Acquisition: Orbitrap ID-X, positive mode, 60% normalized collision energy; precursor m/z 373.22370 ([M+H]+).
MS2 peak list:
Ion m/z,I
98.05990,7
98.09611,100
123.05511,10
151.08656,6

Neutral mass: 372.2161
What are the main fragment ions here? 123.05511 C6H7N2O+; 98.09611 C6H12N+; 98.05990 C5H8NO+
Formula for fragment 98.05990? C5H8NO+
Determine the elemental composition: C20H28N4O3
Annotation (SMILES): CN1CC(C(=O)N2CCC(COc3cc(C4CCC4)ncn3)CC2)CC1=O
